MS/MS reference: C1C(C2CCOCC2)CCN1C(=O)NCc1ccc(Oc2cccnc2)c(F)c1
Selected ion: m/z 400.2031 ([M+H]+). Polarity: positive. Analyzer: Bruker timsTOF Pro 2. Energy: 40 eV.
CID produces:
93.0705 <31>, 95.0863 <40> "C7H11+", 109.1018 <27> "C8H13+", 156.1394 <1000> "C9H18NO+", 174.0725 <25> "C11H9FN+", 182.1185 <109>, 190.0670 <74> "C11H9FNO+", 202.0670 <667> "C12H9FNO+", 245.0725 <204> "C13H10FN2O2+", 400.2054 <22> "C22H27FN3O3+"
Ion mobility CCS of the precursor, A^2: 186.6
